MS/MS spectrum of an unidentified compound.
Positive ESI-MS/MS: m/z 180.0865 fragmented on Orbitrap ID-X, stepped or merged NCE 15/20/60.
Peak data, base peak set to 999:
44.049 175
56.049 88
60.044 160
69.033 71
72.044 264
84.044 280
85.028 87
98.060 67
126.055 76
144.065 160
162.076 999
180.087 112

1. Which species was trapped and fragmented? [M+H]+
2. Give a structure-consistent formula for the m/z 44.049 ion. C2H6N+
3. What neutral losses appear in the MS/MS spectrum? H2O (water) to 162.076
4. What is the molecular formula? C6H13NO5
5. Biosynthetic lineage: Carbohydrates; Aminosugars and aminoglycosides; Aminosugars
6. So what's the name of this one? 2-Amino-2-deoxymannose
7. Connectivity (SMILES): NC(C=O)C(O)C(O)C(O)CO
